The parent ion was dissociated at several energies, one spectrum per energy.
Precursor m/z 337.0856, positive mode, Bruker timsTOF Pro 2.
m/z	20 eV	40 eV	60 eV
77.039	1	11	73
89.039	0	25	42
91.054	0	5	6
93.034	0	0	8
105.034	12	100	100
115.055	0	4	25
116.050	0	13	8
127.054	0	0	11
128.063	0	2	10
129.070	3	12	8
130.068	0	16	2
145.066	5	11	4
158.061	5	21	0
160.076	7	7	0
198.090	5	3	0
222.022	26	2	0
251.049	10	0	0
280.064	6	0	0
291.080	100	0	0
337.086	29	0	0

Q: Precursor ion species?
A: [M+H]+
Q: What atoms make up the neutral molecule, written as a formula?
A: C15H16N2O5S
Q: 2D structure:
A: C=CCN(CC(=O)O)S(=O)(=O)c1nc(C)oc1-c1ccccc1
